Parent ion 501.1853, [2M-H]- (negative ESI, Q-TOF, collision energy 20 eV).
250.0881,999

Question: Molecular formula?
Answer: C13H14FNO3
Question: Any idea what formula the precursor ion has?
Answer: C26H27F2N2O6-
Question: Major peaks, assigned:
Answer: 250.0881 C13H13FNO3-
